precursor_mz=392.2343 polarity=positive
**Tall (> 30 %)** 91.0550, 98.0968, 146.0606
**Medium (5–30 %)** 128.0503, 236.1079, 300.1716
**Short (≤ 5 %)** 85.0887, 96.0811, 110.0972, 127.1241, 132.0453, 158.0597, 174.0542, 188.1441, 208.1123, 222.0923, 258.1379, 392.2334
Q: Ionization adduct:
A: [M+H]+
Q: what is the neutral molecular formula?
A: C24H29N3O2
Q: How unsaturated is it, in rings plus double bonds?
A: 12
Q: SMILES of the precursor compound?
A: CN(Cc1ccccc1)CC1CCN(C(=O)CC2C(=O)Nc3ccccc32)CC1
Q: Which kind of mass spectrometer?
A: Bruker timsTOF Pro 2
Q: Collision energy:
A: 40 eV
Q: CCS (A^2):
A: 192.3
